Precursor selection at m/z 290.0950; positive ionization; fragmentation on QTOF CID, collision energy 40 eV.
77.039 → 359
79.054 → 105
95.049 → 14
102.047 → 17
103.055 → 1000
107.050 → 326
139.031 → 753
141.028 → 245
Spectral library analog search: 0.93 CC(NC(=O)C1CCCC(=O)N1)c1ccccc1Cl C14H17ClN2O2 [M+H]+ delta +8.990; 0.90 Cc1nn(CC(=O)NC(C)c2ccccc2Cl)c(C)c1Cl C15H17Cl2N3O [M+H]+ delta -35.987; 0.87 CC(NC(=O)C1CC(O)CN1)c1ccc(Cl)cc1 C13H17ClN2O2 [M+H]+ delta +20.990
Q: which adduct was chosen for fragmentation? [M+H]+
Composition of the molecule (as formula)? C16H16ClNO2
What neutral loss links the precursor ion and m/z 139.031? C8H9NO2
Tentative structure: c1ccccc1OCC(=O)NC(C)c1ccccc1Cl
